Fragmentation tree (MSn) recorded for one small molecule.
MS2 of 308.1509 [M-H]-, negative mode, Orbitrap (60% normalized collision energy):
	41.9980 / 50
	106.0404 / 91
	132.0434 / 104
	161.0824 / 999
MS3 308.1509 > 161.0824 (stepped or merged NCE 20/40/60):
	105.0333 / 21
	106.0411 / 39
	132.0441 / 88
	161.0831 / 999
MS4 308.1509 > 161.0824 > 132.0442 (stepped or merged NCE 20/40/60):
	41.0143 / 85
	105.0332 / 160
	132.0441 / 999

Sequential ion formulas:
C17H18N5O- -(C9H9NO)-> C8H9N4- -(C2H5)-> C6H4N4-
Formula	C17H19N5O
Smiles	CCc1nc2c(NC(=O)NCCc3ccccc3)cccn2n1
Name	3-{2-ETHYL-[1,2,4]TRIAZOLO[1,5-A]PYRIDIN-8-YL}-1-(2-PHENYLETHYL)UREA
